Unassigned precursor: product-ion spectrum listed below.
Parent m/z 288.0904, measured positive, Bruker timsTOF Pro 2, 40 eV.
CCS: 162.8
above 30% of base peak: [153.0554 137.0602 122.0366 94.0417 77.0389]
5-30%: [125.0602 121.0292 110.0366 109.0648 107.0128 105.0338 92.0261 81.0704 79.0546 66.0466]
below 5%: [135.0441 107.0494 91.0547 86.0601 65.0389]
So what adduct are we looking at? [M+H]+. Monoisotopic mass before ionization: 287.0827. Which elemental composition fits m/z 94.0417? C6H6O+. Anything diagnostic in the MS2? 77.0389 = phenyl. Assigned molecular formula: C12H17NO5S. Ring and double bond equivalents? 5. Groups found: alcohol, methoxy, sulfonamide, benzene ring. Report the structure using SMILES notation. c1(OC)cc(S(=O)(=O)N2CC(CO)C2)ccc1OC.
